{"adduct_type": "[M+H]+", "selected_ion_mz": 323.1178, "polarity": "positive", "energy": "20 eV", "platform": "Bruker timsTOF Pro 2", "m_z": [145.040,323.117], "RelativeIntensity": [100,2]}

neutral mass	322.1100
candidate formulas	C9H21F2N2O6P (0.0 ppm), C14H18N4O3S (+1.7 ppm), C11H16F6N2O2 (-3.3 ppm), C7H18F3N6O3P (-7.7 ppm), C9H16F2N8OS (-9.5 ppm); 60 CHNOPSFCl formulas within 10 ppm
formula	C14H18N4O3S
smiles	CCNS(=O)(=O)C1CCN(C(=O)c2cnn3ccccc23)C1
